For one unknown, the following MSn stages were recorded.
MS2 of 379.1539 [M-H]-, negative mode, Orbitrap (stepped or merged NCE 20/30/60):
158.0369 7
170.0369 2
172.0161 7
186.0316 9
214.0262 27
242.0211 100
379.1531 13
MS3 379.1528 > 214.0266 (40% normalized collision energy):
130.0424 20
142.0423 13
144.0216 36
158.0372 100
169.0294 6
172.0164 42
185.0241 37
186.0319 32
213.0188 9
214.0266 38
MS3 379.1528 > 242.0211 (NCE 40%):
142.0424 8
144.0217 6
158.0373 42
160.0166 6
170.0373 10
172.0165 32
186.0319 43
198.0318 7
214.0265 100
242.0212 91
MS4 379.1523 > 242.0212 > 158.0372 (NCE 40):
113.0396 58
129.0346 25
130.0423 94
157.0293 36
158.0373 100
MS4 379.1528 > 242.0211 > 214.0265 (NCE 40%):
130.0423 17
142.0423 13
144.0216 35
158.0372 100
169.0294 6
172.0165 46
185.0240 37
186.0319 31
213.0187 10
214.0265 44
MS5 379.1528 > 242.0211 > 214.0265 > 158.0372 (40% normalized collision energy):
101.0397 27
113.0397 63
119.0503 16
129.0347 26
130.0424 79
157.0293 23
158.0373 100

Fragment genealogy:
C23H23O5- -(C11H17O)-> C12H6O4-
C23H23O5- -(C10H17)-> C13H6O5- -(CO)-> C12H6O4- -(C2O2)-> C10H6O2-
Neutral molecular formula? C23H24O5. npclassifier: Shikimates and Phenylpropanoids > Xanthones. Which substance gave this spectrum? 7-[(2E)-3,7-dimethylocta-2,6-dienoxy]-1,3-dihydroxyxanthen-9-one. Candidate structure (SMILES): CC(C)=CCCC(C)=CCOc1ccc2oc3cc(O)cc(O)c3c(=O)c2c1. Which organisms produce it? Cratoxylum cochinchinense.
